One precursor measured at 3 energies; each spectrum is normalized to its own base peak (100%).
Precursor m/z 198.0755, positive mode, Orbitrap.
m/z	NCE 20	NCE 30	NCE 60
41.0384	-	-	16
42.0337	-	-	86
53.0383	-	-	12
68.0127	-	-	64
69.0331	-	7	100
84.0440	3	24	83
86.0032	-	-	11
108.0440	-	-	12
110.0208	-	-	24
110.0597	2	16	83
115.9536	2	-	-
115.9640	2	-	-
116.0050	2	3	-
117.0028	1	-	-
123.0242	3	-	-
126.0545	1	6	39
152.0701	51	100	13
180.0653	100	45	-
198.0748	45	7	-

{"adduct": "[M+H]+", "fragments": "180.0653 C9H10NO3+; 152.0701 C8H10NO2+; 126.0545 C6H8NO2+; 110.0597 C6H8NO+; 108.0440 C6H6NO+; 84.0440 C4H6NO+; 41.0384 C3H5+", "formula": "C9H11NO4", "smiles": "Cc1cc(O)cc(=O)n1C(C)C(=O)O"}
